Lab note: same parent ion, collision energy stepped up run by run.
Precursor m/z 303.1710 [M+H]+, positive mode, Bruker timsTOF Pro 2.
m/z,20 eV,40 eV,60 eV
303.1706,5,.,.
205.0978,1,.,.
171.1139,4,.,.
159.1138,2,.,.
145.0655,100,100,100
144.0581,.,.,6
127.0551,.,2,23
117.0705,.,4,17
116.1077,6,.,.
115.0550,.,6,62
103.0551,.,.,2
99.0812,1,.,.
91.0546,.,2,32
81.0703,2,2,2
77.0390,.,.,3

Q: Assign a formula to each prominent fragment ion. 145.0655 C10H9O+, 127.0551 C10H7+, 117.0705 C9H9+, 115.0550 C9H7+, 91.0546 C7H7+
What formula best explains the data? C17H22N2O3
Suggested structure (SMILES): Cc1c(CNC(=O)NC2CC(CCO)C2)oc2ccccc12
